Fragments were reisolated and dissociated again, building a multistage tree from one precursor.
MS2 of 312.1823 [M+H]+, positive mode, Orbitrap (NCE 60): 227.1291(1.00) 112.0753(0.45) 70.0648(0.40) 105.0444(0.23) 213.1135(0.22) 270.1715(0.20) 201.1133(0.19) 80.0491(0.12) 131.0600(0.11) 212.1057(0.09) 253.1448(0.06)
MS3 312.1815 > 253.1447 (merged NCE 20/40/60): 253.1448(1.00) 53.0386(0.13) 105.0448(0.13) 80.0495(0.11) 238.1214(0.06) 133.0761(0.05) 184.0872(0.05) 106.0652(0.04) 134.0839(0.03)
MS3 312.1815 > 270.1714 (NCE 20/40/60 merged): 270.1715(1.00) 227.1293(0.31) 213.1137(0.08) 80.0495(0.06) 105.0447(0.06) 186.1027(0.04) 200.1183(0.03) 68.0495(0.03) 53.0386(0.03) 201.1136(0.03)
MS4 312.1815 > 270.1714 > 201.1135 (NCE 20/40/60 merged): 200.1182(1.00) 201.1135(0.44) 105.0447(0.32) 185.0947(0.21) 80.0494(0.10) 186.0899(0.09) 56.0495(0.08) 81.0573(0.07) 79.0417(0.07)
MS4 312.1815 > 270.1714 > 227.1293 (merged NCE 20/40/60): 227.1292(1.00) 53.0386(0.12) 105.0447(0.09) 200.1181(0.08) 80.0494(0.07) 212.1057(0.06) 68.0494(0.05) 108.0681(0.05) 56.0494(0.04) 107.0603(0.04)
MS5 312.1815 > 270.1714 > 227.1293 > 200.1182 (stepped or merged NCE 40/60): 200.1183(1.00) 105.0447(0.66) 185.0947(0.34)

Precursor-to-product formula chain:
C17H22N5O+ -(C2H5NO)-> C15H17N4+
C17H22N5O+ -(C2H2O)-> C15H20N5+ -(C4H7N)-> C11H13N4+
C17H22N5O+ -(C2H2O)-> C15H20N5+ -(C2H5N)-> C13H15N4+ -(CHN)-> C12H14N3+
1. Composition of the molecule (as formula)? C17H21N5O
2. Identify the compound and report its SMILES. n1c(N2CCN(C(C)=O)CC2)cc(CC)nc1-c1ccncc1
3. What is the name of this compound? 1-{4-[6-ethyl-2-(pyridin-4-yl)pyrimidin-4-yl]piperazin-1-yl}ethan-1-one
